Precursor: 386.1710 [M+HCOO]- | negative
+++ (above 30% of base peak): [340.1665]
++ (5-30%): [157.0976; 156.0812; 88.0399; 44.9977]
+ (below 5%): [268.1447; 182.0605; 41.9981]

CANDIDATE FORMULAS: C16H27ClF3NO (-1.6 ppm), C19H23N3O3 (-3.4 ppm), C11H25ClFN7O2 (-4.2 ppm), C15H19N9O (+4.5 ppm); 20 CHNOPSFCl formulas within 5 ppm
FORMULA: C19H23N3O3
PRECURSOR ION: C20H24N3O5-
FRAGMENTS: 340.1665 C19H22N3O3-, 157.0976 C7H13N2O2-, 156.0812 C11H10N-, 88.0399 C3H6NO2-, 41.9981 CNO-
SMILES: COCC(=O)N1CCN(C(=O)c2c[nH]cc2Cc2ccccc2)CC1
INSTRUMENT: Orbitrap ID-X, MSn scans merged into one pseudo-MS2
COLLISION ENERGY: stepped or merged NCE 15/20/40/60
